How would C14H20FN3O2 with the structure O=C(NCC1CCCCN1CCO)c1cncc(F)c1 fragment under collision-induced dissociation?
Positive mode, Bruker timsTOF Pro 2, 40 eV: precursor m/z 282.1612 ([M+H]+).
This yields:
1) (74.060,22) (C3H8NO+)
2) (77.039,7) (C6H5+)
3) (79.054,44) (C6H7+)
4) (81.070,75) (C6H9+)
5) (82.065,5) (C5H8N+)
6) (88.076,22) (C4H10NO+)
7) (96.025,45) (C5H3FN+)
8) (98.097,11) (C6H12N+)
9) (100.076,16) (C5H10NO+)
10) (114.092,4) (C6H12NO+)
11) (124.020,100) (C6H3FNO+)
12) (124.113,8) (C8H14N+)
13) (128.107,34) (C7H14NO+)
14) (141.047,5) (C6H6FN2O+)
15) (142.123,59) (C8H16NO+)
16) (282.162,8) (C14H21FN3O2+)
CCS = 166.1
